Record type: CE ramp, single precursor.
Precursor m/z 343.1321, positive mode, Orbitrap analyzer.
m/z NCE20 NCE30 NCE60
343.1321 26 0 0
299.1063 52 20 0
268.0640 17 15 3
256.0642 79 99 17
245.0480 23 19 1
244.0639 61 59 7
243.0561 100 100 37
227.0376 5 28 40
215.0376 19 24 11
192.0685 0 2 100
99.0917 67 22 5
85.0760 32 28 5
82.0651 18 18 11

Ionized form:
[M+H]+
Peak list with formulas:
299.1063 C16H16ClN4+, 268.0640 C15H11ClN3+, 256.0642 C14H11ClN3+, 244.0639 C13H11ClN3+, 227.0376 C13H8ClN2+, 215.0376 C12H8ClN2+, 192.0685 C13H8N2+, 99.0917 C5H11N2+
What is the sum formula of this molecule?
C18H19ClN4O
Library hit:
Clozapine N-oxide
Proposed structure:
C[N+]1([O-])CCN(C2=Nc3cc(Cl)ccc3Nc3ccccc32)CC1
